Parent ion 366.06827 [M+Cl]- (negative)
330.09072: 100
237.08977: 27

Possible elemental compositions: C14H19F2N3S2 (+0.1 ppm), C16H17N3O3S (-0.6 ppm), C11H20F3N3OS2 (-3.4 ppm); 34 CHNOPSFCl formulas within 5 ppm. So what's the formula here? C16H17N3O3S. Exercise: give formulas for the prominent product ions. 330.09072 C16H16N3O3S-. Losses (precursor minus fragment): ClH (hydrogen chloride) to 330.09072. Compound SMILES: n1ccc2cc(NS(=O)(=O)c3ccc(OCC)c(C)c3)ccn12. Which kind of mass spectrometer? Orbitrap ID-X. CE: stepped or merged NCE 20/30/60.
